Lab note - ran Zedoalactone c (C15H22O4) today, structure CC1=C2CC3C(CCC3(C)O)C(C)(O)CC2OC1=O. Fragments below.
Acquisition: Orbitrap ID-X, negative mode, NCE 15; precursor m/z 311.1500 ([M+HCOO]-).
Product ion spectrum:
strong (>30%): 44.9978 [CHO2-]
medium (5-30%): 265.1430 [C15H21O4-] 311.1500
weak (<5%): 247.1328 [C15H19O3-]
